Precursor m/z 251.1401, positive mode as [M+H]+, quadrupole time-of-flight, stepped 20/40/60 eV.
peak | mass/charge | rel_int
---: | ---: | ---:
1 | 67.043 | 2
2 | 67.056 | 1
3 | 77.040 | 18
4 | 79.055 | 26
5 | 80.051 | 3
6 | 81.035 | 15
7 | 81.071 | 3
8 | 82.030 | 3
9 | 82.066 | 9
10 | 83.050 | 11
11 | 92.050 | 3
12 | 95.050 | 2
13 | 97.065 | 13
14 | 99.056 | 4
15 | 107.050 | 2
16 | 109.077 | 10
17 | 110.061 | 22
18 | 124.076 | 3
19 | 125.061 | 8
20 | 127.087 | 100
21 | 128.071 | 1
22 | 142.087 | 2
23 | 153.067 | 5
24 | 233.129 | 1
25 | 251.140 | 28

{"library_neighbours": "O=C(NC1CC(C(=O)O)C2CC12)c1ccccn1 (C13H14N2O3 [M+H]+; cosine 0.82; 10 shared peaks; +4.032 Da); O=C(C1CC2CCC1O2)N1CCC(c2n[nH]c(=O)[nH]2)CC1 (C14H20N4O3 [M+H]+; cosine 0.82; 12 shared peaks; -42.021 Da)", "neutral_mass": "250.1317", "formula": "C13H18N2O3", "fragments": "153.067 C7H9N2O2+, 127.087 C6H11N2O+, 109.077 C6H9N2+, 97.065 C6H9O+, 83.050 C5H7O+, 81.035 C5H5O+, 79.055 C6H7+, 77.040 C6H5+", "smiles": "C1CC(c2noc(C3CC4CCC3O4)n2)CCO1"}
